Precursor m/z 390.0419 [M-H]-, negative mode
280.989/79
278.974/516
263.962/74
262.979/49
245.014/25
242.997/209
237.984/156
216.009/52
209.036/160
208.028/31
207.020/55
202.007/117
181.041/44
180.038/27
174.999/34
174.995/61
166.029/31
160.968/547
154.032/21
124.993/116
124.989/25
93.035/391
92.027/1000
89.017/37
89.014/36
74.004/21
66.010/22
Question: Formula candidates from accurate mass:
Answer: C18H15Cl2N3O3 (+0.3 ppm), C11H16F3N3O5S2 (+2.1 ppm), C14H11ClFN9S (-10.0 ppm); 192 CHNOPSFCl formulas within 10 ppm
Question: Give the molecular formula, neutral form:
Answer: C18H15Cl2N3O3
Question: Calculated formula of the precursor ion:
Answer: C18H14Cl2N3O3-
Question: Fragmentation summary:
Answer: 280.989 C12H7Cl2N2O2-, 278.974 C12H5Cl2N2O2-, 263.962 C12H4Cl2NO2-, 242.997 C12H4ClN2O2-, 209.036 C12H5N2O2-, 207.020 C12H3N2O2-, 160.968 C5H3Cl2N2-, 93.035 C6H5O-
Question: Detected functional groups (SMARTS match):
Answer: amide; benzene ring; pyridine; aryl chloride
Question: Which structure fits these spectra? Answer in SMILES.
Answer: Cc1noc(C)c1COc1cccc(C(=O)Nc2cc(Cl)c(Cl)cn2)c1
Question: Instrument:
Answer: Bruker timsTOF Pro 2
Question: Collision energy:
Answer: 60 eV
Question: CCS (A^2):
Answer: 191.1
